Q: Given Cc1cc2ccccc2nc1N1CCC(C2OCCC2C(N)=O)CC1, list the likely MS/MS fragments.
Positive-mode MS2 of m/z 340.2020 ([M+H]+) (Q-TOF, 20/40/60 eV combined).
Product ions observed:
**Tall [above 30% of base peak]** 171.0921 [C11H11N2+] / 340.2033 [C20H26N3O2+]
**Medium [5-30%]** 115.0546 / 142.0654 [C10H8N+] / 159.0915 [C10H11N2+]
**Short [below 5%]** 91.0544 [C7H7+] / 140.0484 [C10H6N+] / 144.0815 [C10H10N+] / 158.0838 [C10H10N2+] / 185.1078 [C12H13N2+] / 197.1068 [C13H13N2+] / 235.1242 [C16H15N2+] / 237.1373 [C16H17N2+] / 323.1768 [C20H23N2O2+]
